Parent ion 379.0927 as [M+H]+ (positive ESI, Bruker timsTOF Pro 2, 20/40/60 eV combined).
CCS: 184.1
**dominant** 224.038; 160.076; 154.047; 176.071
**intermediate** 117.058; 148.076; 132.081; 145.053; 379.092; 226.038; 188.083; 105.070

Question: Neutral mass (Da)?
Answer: 378.0850
Question: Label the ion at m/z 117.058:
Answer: C8H7N+
Question: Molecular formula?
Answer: C18H16F2N2O3S
Question: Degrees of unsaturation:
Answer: 11
Question: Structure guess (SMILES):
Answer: c1c(S(=O)(=O)N2Cc3cc(F)c(F)cc3C2)ccc2c1C(C)(C)C(=O)N2
